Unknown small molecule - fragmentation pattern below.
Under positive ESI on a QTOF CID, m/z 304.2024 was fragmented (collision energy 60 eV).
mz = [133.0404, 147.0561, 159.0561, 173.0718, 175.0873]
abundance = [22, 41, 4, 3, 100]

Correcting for [M+H]+, the parent compound comes out at 304.2024 - 1.0073 = 303.1951 Da.
For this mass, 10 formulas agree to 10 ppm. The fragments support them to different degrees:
C10H25N9S -0.8 ppm, 0%
C17H25N3O2 +1.5 ppm, 100%
C12H26ClN7 +4.3 ppm, 0%
Record: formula C17H25N3O2; mass accuracy +1.5 ppm; RDBE 7; chosen by fragment support.
Explained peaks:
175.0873 C10H11N2O+, loss of C7H15NO
173.0718 C10H9N2O+, loss of C7H17NO
159.0561 C9H7N2O+, loss of C8H19NO
147.0561 C8H7N2O+, loss of C9H19NO
133.0404 C7H5N2O+, loss of C10H21NO
Observed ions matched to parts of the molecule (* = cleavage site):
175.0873 *C(=O)Nc1cnc2c(c1)CCCC2
173.0718 *C(=O)Nc1cnc2c(c1)CCCC2
Identified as O=C(Nc1cnc2c(c1)CCCC2)N1CCCC(CO)CC1 (molecular formula C17H25N3O2).
